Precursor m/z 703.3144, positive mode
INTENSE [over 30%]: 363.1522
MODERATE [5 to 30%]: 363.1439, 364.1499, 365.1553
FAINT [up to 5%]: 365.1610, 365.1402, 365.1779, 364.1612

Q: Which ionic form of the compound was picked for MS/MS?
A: [2M+Na]+
Q: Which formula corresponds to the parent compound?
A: C17H25FN2O2S
Q: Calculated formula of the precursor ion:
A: C34H50F2N4NaO4S2+
Q: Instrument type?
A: Bruker timsTOF Pro 2
Q: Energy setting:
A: 20 eV
Q: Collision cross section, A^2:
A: 267.1
